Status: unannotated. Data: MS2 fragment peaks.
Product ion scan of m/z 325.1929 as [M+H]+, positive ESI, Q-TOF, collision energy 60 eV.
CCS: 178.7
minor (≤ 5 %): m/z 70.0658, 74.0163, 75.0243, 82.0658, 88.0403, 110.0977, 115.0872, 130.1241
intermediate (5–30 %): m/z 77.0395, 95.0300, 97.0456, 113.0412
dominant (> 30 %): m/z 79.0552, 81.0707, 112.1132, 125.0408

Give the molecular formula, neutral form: C17H25FN2O3
Functional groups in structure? alcohol; urea; benzene ring; aryl fluoride
Assigned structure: CC(COc1cccc(F)c1)NC(=O)N(C)CC1CCCC1O
